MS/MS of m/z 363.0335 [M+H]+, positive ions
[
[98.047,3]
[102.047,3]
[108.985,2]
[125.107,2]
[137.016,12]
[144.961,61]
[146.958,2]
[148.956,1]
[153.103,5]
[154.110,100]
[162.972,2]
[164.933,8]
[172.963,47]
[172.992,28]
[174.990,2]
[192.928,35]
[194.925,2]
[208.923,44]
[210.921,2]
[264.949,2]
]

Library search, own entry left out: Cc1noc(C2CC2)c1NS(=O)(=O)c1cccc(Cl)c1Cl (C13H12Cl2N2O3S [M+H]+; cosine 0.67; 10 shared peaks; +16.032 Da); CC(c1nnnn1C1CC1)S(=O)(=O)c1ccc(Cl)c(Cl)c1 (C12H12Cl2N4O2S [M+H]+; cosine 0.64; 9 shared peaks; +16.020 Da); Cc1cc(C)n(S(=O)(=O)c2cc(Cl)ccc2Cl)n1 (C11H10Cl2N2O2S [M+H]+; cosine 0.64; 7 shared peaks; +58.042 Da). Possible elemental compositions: C14H16Cl2N2O3S (+1.0 ppm), C18H7FN4O2S (-3.2 ppm), C11H7N8O5P (-4.1 ppm), C12H14N2O7S2 (+5.5 ppm), C13H13ClFN2O5P (+7.6 ppm); 170 CHNOPSFCl formulas within 10 ppm. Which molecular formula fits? C14H16Cl2N2O3S. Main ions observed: 208.923 C6H3Cl2O2S+; 154.110 C8H14N2O+; 144.961 C6H3Cl2+. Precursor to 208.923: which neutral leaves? C8H14N2O. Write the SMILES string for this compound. CC(c1nc(C(C)(C)C)no1)S(=O)(=O)c1ccc(Cl)c(Cl)c1. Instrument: Bruker timsTOF Pro 2. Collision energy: 40 eV. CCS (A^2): 180.8.
